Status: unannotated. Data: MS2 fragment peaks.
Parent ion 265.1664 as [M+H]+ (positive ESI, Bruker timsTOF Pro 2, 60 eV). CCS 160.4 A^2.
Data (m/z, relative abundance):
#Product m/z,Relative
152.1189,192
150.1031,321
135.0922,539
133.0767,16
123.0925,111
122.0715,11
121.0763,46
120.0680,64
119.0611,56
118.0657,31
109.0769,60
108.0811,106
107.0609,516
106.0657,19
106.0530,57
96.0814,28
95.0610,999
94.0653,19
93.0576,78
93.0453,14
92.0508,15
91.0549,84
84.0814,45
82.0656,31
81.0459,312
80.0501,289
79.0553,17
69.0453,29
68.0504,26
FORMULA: C13H20N4O2
SMILES: CC(=O)NC(C)C(=O)N1CCC(c2c[nH]cn2)CC1
NAME: N-{1-[4-(1H-imidazol-4-yl)piperidin-1-yl]-1-oxopropan-2-yl}acetamide
